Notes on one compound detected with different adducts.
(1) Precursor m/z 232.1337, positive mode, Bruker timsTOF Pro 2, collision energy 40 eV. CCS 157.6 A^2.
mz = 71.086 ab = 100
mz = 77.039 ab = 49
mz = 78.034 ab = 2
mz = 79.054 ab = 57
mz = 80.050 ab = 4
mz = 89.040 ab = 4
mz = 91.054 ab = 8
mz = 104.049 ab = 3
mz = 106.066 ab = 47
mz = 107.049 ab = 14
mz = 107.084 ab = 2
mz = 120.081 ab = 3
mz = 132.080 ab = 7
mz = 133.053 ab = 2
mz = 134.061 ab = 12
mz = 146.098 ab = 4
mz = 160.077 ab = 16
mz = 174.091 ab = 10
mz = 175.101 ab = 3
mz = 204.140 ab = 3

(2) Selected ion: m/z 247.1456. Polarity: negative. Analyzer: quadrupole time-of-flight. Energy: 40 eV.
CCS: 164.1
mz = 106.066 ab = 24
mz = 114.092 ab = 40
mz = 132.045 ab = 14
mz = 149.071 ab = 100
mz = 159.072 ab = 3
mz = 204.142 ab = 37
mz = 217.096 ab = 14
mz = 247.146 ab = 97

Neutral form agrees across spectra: 248.1530 from 232.1337 as [M+H-NH3]+, 248.1529 from 247.1456 as [M-H]-.
MolecularFormula: C14H20N2O2
Key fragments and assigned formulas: from the [M-H]- precursor, 217.096 C12H13N2O2-; 149.071 C8H9N2O-; 132.045 C8H6NO-; 114.092 C6H12NO-; 106.066 C7H8N-
Compound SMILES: CCC(C)(C)C(=O)Nc1ccc(C)c(C(N)=O)c1
